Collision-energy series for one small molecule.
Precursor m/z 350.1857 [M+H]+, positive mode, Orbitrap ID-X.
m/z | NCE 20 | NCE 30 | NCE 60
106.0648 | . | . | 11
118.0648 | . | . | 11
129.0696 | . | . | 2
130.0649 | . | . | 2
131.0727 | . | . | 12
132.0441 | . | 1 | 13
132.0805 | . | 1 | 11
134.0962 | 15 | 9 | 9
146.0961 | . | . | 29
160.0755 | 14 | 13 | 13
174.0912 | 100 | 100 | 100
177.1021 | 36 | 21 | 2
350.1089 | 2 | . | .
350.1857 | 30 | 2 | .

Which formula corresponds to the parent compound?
C21H23N3O2
Top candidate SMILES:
Cc1ccc(N2CC(NC(=O)N3CCCc4ccccc43)CC2=O)cc1
